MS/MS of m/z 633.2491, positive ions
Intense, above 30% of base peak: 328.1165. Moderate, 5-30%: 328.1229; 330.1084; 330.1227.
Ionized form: [2M+Na]+. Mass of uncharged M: 305.1295. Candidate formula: C16H20ClN3O. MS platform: Bruker timsTOF Pro 2. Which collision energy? 20 eV. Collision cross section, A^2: 242.9.
